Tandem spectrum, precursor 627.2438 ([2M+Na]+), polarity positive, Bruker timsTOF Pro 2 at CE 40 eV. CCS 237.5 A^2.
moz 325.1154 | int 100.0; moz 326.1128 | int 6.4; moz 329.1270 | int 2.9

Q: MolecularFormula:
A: C16H18N2O4
Q: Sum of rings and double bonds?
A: 9
